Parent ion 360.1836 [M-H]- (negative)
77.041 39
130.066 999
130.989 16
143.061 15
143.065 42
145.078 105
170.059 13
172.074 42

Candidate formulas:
C21H23N5O (+1.7 ppm), C16H23F4N5 (+5.3 ppm), C18H33ClNO2P (-7.9 ppm), C14H28N5O4P (+8.3 ppm); 42 CHNOPSFCl formulas within 10 ppm
Formula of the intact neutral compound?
C21H23N5O
Connectivity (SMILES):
Cc1ccc(Cc2nnn(CC(=O)NC(c3ccccc3)C3CC3)n2)cc1
Instrument:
Bruker timsTOF Pro 2
Energy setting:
60 eV
CCS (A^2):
190.8
